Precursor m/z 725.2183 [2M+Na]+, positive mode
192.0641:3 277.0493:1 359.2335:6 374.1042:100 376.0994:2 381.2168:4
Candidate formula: C17H21NO5S
Which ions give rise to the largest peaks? 374.1042 C17H21NNaO5S+
Identify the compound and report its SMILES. c12ccc(S(=O)(=O)CCC(=O)N3CCCC3C(=O)O)cc1CCC2
MS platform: Bruker timsTOF Pro 2
Collision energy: stepped 20/40/60 eV
CCS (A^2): 263.2
